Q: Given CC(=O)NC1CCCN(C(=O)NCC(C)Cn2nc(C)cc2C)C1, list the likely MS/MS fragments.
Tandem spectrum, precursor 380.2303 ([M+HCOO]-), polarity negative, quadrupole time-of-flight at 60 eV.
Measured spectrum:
95.061 4 C5H7N2-
111.025 5
112.079 2
139.087 31 C7H11N2O-
139.102 6
141.103 100 C7H13N2O-
CCS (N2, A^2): 195.3
